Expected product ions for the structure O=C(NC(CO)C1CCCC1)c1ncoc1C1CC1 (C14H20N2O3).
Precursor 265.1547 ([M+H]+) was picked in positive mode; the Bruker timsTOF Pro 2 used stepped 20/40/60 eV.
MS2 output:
80.050|0.09 [C5H6N+]
95.086|0.16 [C7H11+]
108.045|0.25 [C6H6NO+]
112.113|0.09 [C7H14N+]
136.040|1.00 [C7H6NO2+]
153.067|0.38 [C7H9N2O2+]
247.145|0.13 [C14H19N2O2+]
265.156|0.44 [C14H21N2O3+]
Collision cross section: 163.2
